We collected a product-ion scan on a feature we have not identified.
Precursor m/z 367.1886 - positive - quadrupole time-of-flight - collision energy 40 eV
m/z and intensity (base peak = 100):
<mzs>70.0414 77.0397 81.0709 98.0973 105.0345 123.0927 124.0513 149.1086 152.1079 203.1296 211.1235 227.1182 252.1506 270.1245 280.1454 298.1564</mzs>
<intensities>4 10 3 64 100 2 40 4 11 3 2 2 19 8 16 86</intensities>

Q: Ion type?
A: [M+H]+
Q: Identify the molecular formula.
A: C19H22N6O2
Q: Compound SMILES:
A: C1CCCN(C(=O)CCn2cncn2)C(c2noc(-c3ccccc3)n2)C1
